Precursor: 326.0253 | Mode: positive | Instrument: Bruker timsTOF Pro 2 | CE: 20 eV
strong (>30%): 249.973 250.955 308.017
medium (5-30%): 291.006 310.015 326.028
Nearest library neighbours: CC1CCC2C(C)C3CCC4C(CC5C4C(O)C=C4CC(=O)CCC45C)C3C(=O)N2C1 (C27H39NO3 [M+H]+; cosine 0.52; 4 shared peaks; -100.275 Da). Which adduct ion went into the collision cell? [M+H]+. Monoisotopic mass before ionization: 325.0174. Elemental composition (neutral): C11H12BrN5O2. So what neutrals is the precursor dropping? H2O (water) to 308.017. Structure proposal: CC(CO)NC(=O)c1ccc(-n2cc(Br)cn2)nn1.
